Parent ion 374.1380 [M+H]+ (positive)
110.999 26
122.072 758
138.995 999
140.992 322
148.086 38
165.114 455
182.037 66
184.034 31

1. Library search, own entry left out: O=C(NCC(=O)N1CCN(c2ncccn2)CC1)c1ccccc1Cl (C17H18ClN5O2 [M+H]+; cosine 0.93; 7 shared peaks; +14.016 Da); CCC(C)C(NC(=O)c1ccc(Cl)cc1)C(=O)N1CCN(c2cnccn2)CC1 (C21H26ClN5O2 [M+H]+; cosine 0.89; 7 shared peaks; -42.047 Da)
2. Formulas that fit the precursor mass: C18H20ClN5O2 (+0.5 ppm), C12H24FN3O7S (-3.2 ppm), C16H24FN3O2S2 (+3.6 ppm), C19H15N7O2 (+5.4 ppm); 92 CHNOPSFCl formulas within 10 ppm
3. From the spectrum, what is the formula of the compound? C18H20ClN5O2
4. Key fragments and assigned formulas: 182.037 C9H9ClNO+, 165.114 C8H13N4+, 148.086 C8H10N3+, 138.995 C7H4ClO+, 122.072 C6H8N3+
5. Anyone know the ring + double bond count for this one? 11
6. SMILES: O=C(C(C)NC(=O)c1ccccc1Cl)N1CCN(c2ncccn2)CC1
7. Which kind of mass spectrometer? Bruker timsTOF Pro 2
8. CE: 40 eV
9. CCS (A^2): 177.9
